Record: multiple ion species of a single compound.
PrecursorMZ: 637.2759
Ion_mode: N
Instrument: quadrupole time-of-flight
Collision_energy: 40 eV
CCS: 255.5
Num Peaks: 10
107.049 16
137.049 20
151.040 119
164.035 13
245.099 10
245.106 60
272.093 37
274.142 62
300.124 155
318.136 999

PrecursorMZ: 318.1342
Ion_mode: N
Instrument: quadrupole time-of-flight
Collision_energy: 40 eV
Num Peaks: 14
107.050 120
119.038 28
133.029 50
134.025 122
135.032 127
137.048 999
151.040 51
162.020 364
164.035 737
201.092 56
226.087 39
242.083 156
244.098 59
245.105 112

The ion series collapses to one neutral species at 319.1416 from 637.2759 as [2M-H]-; 319.1415 from 318.1342 as [M-H]-.
1. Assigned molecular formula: C17H21NO5
2. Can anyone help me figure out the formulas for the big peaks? from the [2M-H]- precursor, 318.136 C17H20NO5-, 300.124 C17H18NO4-, 274.142 C16H20NO3-, 272.093 C15H14NO4-, 151.040 C8H7O3-
3. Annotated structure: N(C(=O)C1CC=CCC1C(=O)O)c1ccc(OCC)c(CO)c1
